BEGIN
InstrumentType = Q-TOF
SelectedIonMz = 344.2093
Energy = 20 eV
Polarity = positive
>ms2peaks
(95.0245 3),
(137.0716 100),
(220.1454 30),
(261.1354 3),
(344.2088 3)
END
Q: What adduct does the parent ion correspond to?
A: [M+H]+
Q: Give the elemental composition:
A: C18H25N5O2
Q: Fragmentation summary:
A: 220.1454 C12H18N3O+; 137.0716 C7H9N2O+
Q: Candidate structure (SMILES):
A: CCCn1cc(C(=O)N2CCCCC2c2nnc(C3CCC3)o2)cn1
